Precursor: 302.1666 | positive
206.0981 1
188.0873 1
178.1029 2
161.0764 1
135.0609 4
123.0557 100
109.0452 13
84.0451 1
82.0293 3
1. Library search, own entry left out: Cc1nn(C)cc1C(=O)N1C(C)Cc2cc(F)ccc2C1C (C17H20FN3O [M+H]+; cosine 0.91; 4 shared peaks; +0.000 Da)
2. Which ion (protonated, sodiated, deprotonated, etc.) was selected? [M+H]+
3. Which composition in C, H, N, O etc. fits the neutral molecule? C17H20FN3O
4. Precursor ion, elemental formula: C17H21FN3O+
5. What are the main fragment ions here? 135.0609 C9H8F+; 123.0557 C6H7N2O+; 109.0452 C7H6F+; 82.0293 C4H4NO+
6. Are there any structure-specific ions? 109.0452 = fluorobenzyl
7. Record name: 4-{2-[(3-fluorophenyl)methyl]pyrrolidine-1-carbonyl}-1,5-dimethyl-1H-pyrazole
8. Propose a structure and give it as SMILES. Cc1c(C(=O)N2CCCC2Cc2cccc(F)c2)cnn1C
9. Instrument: Bruker timsTOF Pro 2
10. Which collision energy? 40 eV
11. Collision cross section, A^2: 167.5
